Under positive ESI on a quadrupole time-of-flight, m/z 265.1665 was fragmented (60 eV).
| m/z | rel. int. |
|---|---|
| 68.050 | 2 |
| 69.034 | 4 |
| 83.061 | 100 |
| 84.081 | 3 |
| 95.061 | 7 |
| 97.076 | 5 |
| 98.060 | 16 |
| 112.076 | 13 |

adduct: [M+H]+
formula: C13H20N4O2
smiles: Cc1cnn(CCC(=O)N2CCNC(=O)C2(C)C)c1
